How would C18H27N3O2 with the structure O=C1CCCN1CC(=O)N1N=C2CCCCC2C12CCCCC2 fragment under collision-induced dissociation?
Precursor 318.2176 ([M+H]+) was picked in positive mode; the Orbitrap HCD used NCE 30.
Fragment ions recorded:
98.060: 807 C5H8NO+; 126.055: 999 C6H8NO2+; 193.170: 746 C12H21N2+; 318.217: 122 C18H28N3O2+
